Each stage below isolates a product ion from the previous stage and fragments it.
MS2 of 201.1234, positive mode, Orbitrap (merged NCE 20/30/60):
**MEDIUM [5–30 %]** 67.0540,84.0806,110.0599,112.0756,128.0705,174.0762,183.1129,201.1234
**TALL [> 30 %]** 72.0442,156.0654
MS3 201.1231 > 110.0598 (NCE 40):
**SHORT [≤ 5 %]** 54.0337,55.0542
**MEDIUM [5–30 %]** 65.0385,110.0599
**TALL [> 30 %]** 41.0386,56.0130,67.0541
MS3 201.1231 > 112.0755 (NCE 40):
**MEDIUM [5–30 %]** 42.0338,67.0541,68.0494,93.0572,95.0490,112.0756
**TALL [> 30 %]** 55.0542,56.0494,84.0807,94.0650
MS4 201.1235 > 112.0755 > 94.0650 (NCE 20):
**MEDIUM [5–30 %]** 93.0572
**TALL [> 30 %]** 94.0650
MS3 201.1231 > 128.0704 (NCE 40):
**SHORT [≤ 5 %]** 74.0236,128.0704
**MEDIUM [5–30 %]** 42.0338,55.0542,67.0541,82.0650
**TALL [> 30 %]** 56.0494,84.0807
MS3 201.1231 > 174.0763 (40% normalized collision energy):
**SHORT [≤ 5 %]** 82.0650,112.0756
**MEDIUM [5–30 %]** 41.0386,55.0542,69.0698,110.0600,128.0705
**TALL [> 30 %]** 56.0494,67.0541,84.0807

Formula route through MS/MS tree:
C9H17N2O3+ -(C3H9NO2)-> C6H8NO+
C9H17N2O3+ -(C3H7NO2)-> C6H10NO+ -(H2O)-> C6H8N+
C9H17N2O3+ -(C3H7NO)-> C6H10NO2+
1. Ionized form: [M+H]+
2. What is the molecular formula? C9H16N2O3
3. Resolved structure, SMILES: CN(C)C(=O)N1CCC(C(=O)O)CC1
4. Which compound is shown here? 1-(dimethylcarbamoyl)piperidine-4-carboxylic acid
